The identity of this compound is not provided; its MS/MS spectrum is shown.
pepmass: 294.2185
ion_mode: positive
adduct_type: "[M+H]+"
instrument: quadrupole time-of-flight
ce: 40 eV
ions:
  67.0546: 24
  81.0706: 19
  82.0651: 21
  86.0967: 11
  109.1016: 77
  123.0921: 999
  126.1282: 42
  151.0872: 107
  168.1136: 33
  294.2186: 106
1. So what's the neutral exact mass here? 293.2103
2. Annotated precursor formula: C16H28N3O2+
3. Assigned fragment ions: 151.0872 C8H11N2O+, 123.0921 C7H11N2+, 109.1016 C8H13+
4. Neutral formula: C16H27N3O2
5. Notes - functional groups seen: amide, pyrazole
6. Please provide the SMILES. Cc1nn(C)c(C)c1CC(=O)NC1CC(C)(C)OC1(C)C
